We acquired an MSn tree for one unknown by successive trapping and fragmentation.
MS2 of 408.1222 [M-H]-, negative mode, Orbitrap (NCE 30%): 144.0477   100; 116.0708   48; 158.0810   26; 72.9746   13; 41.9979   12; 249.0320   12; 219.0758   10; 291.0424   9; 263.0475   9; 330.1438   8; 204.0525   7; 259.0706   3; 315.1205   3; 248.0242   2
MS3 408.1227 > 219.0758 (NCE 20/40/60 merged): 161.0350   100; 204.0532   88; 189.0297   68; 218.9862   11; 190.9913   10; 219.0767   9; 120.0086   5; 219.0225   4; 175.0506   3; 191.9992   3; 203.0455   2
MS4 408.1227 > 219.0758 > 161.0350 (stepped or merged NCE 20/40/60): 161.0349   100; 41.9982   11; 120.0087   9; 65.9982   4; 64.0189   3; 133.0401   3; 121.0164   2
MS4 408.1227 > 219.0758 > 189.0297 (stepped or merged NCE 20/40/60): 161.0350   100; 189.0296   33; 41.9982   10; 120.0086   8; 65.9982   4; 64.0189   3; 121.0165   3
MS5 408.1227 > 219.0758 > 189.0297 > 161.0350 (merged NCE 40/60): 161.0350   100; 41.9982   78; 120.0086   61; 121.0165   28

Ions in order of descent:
C18H22N3O6S- -(C7H11NO3S)-> C11H11N2O3- -(C3H6O)-> C8H5N2O2-
C18H22N3O6S- -(C7H11NO3S)-> C11H11N2O3- -(C2H6)-> C9H5N2O3- -(CO)-> C8H5N2O2-
Anyone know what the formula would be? C18H23N3O6S
Structure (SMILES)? COc1cc2[nH]c(CSCC(=O)NC(C(=O)O)C(C)C)nc(=O)c2cc1OC
